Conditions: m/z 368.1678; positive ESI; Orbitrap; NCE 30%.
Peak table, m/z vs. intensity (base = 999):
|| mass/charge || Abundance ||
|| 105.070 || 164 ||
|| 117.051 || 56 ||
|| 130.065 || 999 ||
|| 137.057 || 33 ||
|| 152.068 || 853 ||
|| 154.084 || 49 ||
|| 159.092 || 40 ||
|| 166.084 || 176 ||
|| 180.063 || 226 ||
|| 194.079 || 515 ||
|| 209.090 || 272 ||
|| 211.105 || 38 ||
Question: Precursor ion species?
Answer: [M+H]+
Question: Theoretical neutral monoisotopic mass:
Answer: 367.1620
Question: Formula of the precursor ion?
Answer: C17H21F3N5O+
Question: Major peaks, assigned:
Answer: 194.079 C8H11F3NO+, 180.063 C7H9F3NO+, 166.084 C7H11F3N+, 154.084 C6H11F3N+, 152.068 C6H9F3N+, 137.057 C6H8F3+, 117.051 C6H7F2+, 105.070 C8H9+
Question: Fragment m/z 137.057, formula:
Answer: C6H8F3+
Question: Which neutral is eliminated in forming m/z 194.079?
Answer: C9H10N4
Question: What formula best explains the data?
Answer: C17H20F3N5O
Question: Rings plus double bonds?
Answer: 9
Question: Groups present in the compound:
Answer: amide, benzene ring, piperidine, trifluoromethyl
Question: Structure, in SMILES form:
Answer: Cc1ccc(Cc2nnn(CC(=O)N3CCCC(C(F)(F)F)C3)n2)cc1
Question: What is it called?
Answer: 2-{5-[(4-methylphenyl)methyl]-2H-1,2,3,4-tetrazol-2-yl}-1-[3-(trifluoromethyl)piperidin-1-yl]ethan-1-one
